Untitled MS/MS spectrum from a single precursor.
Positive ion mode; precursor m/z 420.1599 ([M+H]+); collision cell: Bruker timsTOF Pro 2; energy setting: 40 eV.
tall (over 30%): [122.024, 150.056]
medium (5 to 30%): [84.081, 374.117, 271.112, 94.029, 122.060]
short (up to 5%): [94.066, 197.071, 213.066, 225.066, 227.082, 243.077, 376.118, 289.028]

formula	C20H25N3O5S
smiles	c1(OCC)ncccc1C(=O)Nc1ccc(OC)c(S(=O)(=O)N2CCCCC2)c1
